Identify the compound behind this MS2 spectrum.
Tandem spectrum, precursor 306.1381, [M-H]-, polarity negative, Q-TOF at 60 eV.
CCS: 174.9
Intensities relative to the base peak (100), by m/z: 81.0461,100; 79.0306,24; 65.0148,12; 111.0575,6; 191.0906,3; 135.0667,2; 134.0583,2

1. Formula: C14H21N5OS
2. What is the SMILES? Cn1ccnc1C1OCCC1Nc1nc(C(C)(C)C)ns1
